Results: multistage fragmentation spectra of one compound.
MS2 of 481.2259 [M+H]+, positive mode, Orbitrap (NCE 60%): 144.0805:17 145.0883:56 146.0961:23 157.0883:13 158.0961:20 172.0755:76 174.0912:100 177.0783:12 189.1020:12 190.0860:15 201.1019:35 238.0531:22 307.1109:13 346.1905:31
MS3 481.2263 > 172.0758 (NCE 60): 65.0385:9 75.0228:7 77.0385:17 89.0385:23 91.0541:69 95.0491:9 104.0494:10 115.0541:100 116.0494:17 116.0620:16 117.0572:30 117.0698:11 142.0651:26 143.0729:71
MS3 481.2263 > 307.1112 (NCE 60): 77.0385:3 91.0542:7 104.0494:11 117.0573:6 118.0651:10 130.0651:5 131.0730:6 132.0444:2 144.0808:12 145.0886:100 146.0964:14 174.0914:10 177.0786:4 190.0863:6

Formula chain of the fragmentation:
C26H33N4O3S+ -(C15H23N3O2S)-> C11H10NO+
C26H33N4O3S+ -(C11H14N2)-> C15H19N2O3S+
Formula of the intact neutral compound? C26H32N4O3S. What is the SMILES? c1cc(C(=O)NCCc2c[nH]c3ccc(C)cc23)cc(S(=O)(=O)N2CCCC2)c1N1CCCC1. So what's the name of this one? N-[2-(5-METHYL-1H-INDOL-3-YL)ETHYL]-4-(PYRROLIDIN-1-YL)-3-(PYRROLIDINE-1-SULFONYL)BENZAMIDE.
